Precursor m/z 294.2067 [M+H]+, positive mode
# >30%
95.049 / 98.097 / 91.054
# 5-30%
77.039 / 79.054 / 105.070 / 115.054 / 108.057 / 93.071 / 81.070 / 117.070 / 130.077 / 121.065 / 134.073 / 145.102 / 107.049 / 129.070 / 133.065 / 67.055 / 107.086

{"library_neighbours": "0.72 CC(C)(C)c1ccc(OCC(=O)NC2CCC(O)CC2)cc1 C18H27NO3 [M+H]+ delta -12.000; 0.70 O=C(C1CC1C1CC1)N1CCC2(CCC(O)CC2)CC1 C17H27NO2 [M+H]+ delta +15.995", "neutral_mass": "293.1991", "formula": "C17H27NO3", "fragments": "98.097 C6H12N+, 95.049 C6H7O+, 91.054 C7H7+", "smiles": "Cc1ccc(C2CC(C)CCN2C(=O)CC(O)C(C)C)o1", "name": "3-hydroxy-4-methyl-1-[4-methyl-2-(5-methylfuran-2-yl)piperidin-1-yl]pentan-1-one", "instrument": "Bruker timsTOF Pro 2", "collision_energy": "60 eV", "ccs": "170.1"}
